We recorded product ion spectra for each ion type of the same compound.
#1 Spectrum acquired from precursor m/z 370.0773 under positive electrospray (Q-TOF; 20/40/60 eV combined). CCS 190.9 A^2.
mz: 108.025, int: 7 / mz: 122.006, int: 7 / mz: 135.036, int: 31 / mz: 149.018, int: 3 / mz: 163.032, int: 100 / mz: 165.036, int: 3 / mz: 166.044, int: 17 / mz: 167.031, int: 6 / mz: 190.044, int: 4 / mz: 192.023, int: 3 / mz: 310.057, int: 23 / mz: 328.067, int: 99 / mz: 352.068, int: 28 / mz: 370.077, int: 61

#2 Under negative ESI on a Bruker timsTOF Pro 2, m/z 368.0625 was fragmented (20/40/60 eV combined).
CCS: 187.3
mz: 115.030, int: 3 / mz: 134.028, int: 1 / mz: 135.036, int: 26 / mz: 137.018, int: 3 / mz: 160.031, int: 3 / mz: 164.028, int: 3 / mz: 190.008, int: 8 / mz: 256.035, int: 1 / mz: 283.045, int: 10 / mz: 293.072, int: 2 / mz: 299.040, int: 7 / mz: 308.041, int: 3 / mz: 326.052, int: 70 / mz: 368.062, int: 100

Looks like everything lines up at 369.0700 from 370.0773 as [M+H]+; 369.0698 from 368.0625 as [M-H]- neutral.
1. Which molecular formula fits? C17H12FN5O2S
2. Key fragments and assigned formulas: from the [M+H]+ precursor, 352.068 C17H11FN5OS+, 328.067 C15H11FN5OS+, 310.057 C15H9FN5S+, 163.032 C8H7N2S+, 135.036 C7H4FN2+
3. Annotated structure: CC(=O)Nc1nc2ccc(NC(=O)c3cc(F)cc4[nH]cnc34)cc2s1
